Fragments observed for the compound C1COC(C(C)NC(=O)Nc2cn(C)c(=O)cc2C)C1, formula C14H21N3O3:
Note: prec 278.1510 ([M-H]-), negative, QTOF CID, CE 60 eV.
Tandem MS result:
  (122.0487 | 1.00) (C6H6N2O-)
  (121.0406 | 0.08) (C6H5N2O-)
CCS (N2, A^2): 183.0
